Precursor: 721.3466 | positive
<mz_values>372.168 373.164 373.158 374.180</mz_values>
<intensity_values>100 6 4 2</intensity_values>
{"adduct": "[2M+Na]+", "neutral_mass": "349.1790", "formula": "C21H23N3O2", "instrument": "Bruker timsTOF Pro 2", "collision_energy": "40 eV", "ccs": "252.0"}
